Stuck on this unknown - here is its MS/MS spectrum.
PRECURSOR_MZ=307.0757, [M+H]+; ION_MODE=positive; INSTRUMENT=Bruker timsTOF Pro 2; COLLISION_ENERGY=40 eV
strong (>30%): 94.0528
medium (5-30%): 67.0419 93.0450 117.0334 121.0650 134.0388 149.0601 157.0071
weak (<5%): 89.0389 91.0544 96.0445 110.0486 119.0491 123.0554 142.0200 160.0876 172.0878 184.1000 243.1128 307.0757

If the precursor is [M+H]+, then M = 307.0757 - 1.0073 = 306.0684 Da.
Taking C14H14N2O4S from the 72 candidates at 10 ppm (+3.3 ppm error, RDBE 9).
Fragment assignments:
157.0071 C5H5N2O2S+, loss of C9H10O2
149.0601 C9H9O2+, loss of C5H6N2O2S
121.0650 C8H9O+, loss of C6H6N2O3S
119.0491 C8H7O+, loss of C6H8N2O3S
117.0334 C8H5O+, loss of C6H10N2O3S
94.0528 C5H6N2+, loss of C9H9O4S
93.0450 C5H5N2+, loss of C9H10O4S
Structure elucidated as COC(=O)c1ccc(S(=O)(=O)Nc2ccncc2)c(C)c1; its formula is C14H14N2O4S.
